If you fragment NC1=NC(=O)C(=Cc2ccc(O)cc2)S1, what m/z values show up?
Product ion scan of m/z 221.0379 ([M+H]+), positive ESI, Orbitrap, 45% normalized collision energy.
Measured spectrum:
* 43.029 / 5 = CH3N2+
* 44.979 / 3
* 107.049 / 26
* 118.042 / 3 = C8H6O+
* 123.026 / 8 = C7H7S+
* 151.021 / 100 = C8H7OS+
* 161.017 / 5 = C8H5N2S+
* 179.017 / 6 = C9H7O2S+
* 221.039 / 6 = C10H9N2O2S+
